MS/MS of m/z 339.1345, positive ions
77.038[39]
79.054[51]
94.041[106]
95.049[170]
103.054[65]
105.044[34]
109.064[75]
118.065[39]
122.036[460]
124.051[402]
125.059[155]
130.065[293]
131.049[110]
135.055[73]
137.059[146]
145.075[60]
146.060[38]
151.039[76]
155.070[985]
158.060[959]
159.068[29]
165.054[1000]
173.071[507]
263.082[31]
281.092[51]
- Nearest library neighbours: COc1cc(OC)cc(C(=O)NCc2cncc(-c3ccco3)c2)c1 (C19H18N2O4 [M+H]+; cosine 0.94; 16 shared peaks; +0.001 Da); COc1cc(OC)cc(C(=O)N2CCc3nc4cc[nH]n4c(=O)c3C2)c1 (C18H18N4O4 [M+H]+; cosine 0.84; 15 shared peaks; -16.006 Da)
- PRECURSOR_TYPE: [M+H]+
- Which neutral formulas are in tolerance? C12H23F4O4P (+0.6 ppm), C19H18N2O4 (+1.7 ppm), C17H23O5P (-3.2 ppm), C9H19FN8O3S (-3.7 ppm), C14H19ClN6O2 (+4.2 ppm); 33 CHNOPSFCl formulas within 5 ppm
- Determine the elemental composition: C19H18N2O4
- Product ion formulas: 173.071 C10H9N2O+, 165.054 C9H9O3+, 158.060 C10H8NO+
- Connectivity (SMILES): COc1cc(OC)cc(C(=O)NCc2ccc(-c3ccoc3)nc2)c1
- Instrument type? Orbitrap ID-X
- CE: 60% (normalized)
